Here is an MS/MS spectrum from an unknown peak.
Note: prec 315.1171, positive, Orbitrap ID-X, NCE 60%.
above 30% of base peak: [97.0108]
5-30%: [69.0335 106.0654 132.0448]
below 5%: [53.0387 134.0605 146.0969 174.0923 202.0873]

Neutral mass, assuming [M+H]+: 315.1171 - 1.0073 = 314.1098 Da.
There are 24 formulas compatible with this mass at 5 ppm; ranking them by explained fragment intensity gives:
C14H19FN2O3S -0.7 ppm, 100%
C17H18N2O2S +2.9 ppm, 100%
C8H20FN6O2PS +2.6 ppm, 94%
Tied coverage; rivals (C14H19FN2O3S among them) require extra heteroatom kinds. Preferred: C17H18N2O2S, +2.9 ppm, RDBE 10.
Major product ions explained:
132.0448 C8H6NO+, loss of C9H13NOS
106.0654 C7H8N+, loss of C10H11NO2S
97.0108 C5H5S+, loss of C12H14N2O2
69.0335 C4H5O+, loss of C13H14N2OS
Substructures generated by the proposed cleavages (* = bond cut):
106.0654 *Cc1ccc(N*)cc1
97.0108 *Cc1cccs1
69.0335 *C(=O)C1CC1
Annotation: O=C(Cc1ccc(NC(=O)C2CC2)cc1)NCc1cccs1, C17H18N2O2S
